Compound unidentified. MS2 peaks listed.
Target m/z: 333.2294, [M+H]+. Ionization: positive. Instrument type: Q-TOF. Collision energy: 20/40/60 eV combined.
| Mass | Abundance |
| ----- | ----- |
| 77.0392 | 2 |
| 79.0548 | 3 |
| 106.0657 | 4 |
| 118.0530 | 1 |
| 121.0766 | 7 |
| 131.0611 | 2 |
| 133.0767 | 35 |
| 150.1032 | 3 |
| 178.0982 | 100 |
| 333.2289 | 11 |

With [M+H]+ as the ion type, we get M = 333.2294 - 1.0073 = 332.2221.
The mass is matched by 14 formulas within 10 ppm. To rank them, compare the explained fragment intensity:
C18H28N4O2 +2.7 ppm, 100%
C23H28N2 -9.4 ppm, 35%
C11H25FN10O +7.3 ppm, 13%
C13H26F2N8 -8.2 ppm, 13%
C11H28N10S +0.6 ppm, 12%
Peak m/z 178.0982 is consistent with C9H12N3O+, a subformula of C18H28N4O2 but not of C23H28N2.
C18H28N4O2 was retained as the molecular formula: +2.7 ppm, RDBE 7, best fragment agreement.
What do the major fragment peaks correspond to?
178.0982 C9H12N3O+, loss of C9H17NO
150.1032 C8H12N3+, loss of C10H17NO2
133.0767 C8H9N2+, loss of C10H20N2O2
121.0766 C7H9N2+, loss of C11H20N2O2
106.0657 C7H8N+, loss of C11H21N3O2
79.0548 C6H7+, loss of C12H22N4O2
With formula C18H28N4O2, the structure that explains the spectrum is c12cn(CC(N)=O)nc1C(NC(=O)C1(CC(C)C)CCC1)CCC2.
